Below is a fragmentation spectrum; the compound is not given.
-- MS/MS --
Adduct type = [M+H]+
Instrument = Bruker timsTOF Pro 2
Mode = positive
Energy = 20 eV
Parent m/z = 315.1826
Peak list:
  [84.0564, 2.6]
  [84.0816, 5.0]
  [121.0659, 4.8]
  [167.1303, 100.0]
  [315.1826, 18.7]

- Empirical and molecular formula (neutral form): C17H22N4O2
- Molecular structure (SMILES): COc1ccccc1CC(=O)N1CCCCC1c1n[nH]c(C)n1
